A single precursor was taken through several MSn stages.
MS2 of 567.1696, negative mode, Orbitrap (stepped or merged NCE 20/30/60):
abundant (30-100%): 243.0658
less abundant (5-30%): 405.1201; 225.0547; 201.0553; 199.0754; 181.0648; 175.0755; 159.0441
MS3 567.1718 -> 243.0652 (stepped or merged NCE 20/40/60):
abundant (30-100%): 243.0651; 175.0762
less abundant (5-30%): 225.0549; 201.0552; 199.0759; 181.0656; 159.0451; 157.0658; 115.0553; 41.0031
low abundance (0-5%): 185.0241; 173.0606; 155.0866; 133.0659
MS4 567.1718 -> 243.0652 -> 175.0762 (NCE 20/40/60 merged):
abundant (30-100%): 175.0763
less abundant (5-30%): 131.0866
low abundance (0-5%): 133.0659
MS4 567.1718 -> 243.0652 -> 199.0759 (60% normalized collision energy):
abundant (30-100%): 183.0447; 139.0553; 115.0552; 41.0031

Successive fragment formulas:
C26H31O14- -(C12H20O10)-> C14H11O4- -(CO2)-> C13H11O2-
1. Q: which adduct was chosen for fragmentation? [M-H]-
2. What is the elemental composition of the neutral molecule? C26H32O14
3. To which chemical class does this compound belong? Stilbenes / Stilbene glycosides
4. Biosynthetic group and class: Shikimates and Phenylpropanoids > Stilbenoids
5. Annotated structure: OCC1OC(Oc2cc(O)cc(C=Cc3ccc(OC4OC(CO)C(O)C(O)C4O)cc3O)c2)C(O)C(O)C1O
6. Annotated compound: Mulberroside A
